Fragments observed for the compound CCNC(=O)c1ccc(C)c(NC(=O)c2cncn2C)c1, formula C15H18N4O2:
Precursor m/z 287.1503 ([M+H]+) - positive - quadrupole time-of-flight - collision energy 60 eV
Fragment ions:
[77.040,8] C6H5+ / [81.046,23] C4H5N2+ / [83.061,9] C4H7N2+ / [89.039,4] C7H5+ / [91.055,3] C7H7+ / [104.050,13] C7H6N+ / [109.040,100] C5H5N2O+ / [117.058,3] C8H7N+ / [118.065,3] C8H8N+ / [132.045,3] C8H6NO+ / [145.077,3] C9H9N2+
Ion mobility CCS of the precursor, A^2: 169.5
